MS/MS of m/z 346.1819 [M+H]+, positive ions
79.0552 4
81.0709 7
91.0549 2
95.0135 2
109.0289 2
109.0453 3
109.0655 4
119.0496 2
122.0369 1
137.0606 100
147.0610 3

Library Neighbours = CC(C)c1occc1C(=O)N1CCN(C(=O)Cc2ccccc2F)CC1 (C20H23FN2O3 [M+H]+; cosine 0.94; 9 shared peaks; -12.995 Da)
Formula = C20H24FNO3
Groups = amide, alcohol, benzene ring, pyrrolidine, furan, aryl fluoride
Smiles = c1cc(F)ccc1CC1(CO)CCN(C(=O)c2ccoc2C(C)C)C1
Instrument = Bruker timsTOF Pro 2
Collision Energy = 40 eV
Ccs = 178.9
